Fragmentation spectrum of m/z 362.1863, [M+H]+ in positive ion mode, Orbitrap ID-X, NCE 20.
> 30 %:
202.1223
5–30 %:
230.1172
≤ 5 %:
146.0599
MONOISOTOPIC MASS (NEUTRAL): 361.1790
Formula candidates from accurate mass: C22H23N3O2 (0.0 ppm), C13H25FN7O2P (-0.3 ppm), C15H20FN9O (+4.3 ppm), C20H28NO3P (-4.6 ppm); 26 CHNOPSFCl formulas within 5 ppm
What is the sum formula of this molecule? C22H23N3O2
Formula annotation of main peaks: 230.1172 C14H16NO2+, 202.1223 C13H16NO+
Which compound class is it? Carboxylic acids and derivatives
What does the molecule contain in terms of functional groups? amide; lactam; benzene ring; indole
Q: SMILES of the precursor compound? CC(C)CC(C(=O)Nc1ccc2[nH]ccc2c1)N1Cc2ccccc2C1=O
